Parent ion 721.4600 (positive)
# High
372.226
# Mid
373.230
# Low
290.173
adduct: [2M+Na]+
neutral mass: 349.2365
formula: C19H31N3O3
fragments: 372.226 C19H31N3NaO3+
rdbe: 6
smiles: Cc1cnn(C2CCCN(C(=O)C(OCC3CCCO3)C(C)C)C2)c1
instrument: Bruker timsTOF Pro 2
collision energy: 60 eV
ccs: 263.4
